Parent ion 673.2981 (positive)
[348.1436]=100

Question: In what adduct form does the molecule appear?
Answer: [2M+Na]+
Question: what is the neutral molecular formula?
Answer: C17H19N5O2
Question: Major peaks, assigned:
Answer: 348.1436 C17H19N5NaO2+
Question: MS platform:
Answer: Bruker timsTOF Pro 2
Question: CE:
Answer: stepped 20/40/60 eV
Question: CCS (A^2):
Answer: 277.7
